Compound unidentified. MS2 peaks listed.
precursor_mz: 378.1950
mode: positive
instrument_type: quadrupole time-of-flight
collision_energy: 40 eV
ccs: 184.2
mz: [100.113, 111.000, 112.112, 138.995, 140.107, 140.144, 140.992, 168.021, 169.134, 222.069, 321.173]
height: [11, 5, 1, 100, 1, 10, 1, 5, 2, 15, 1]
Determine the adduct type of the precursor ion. [M+H]+. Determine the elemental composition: C20H28ClN3O2. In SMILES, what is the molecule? CCC1(CC)CNC(=O)C1NC1CCN(C(=O)c2ccccc2Cl)CC1.
